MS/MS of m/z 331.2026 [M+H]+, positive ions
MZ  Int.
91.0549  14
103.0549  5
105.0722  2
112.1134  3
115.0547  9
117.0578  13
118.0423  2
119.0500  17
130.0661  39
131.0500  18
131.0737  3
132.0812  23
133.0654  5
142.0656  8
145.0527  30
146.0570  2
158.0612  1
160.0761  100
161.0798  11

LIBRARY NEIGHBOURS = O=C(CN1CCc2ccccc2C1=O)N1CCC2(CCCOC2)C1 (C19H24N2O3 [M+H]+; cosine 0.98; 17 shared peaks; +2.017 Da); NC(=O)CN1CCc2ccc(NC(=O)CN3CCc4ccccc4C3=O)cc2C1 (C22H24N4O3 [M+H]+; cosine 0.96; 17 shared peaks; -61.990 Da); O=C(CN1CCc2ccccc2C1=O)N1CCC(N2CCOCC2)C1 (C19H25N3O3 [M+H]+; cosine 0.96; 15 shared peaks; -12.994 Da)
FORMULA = C19H26N2O3
DIAGNOSTIC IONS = 91.0549 = benzyl/tropylium
SMILES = COCC1CCCCN(C(=O)CN2CCc3ccccc3C2=O)C1
INSTRUMENT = Bruker timsTOF Pro 2
COLLISION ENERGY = 60 eV
CCS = 177.3
